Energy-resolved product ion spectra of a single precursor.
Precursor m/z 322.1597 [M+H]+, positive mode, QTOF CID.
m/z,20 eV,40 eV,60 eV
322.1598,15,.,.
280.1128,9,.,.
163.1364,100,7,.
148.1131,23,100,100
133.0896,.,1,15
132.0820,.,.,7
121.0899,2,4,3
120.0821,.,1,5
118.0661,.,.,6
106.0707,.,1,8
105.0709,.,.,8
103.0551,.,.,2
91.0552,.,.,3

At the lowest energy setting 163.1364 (C11H17N+) is the base peak; at the highest, 148.1131 (C10H14N+) is.
Write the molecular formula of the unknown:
C16H23N3O2S
Structure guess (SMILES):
Cc1ccc(C)c(N(C(C)C)S(=O)(=O)c2cn(C)c(C)n2)c1
